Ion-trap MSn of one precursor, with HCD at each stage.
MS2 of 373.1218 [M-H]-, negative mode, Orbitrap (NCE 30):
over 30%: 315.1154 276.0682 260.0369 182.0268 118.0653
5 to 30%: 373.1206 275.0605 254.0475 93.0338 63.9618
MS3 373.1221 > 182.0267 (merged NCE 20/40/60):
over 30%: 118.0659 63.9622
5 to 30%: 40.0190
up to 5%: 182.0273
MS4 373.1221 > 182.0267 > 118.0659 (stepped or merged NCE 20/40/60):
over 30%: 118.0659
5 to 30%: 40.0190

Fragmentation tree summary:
C19H21N2O4S- -(C11H13NO2)-> C8H8NO2S- -(O2S)-> C8H8N-
1. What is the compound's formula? C19H22N2O4S
2. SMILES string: c1cc(S(=O)(=O)NC(C)c2ccccc2)ccc1OCC(=O)NC1CC1
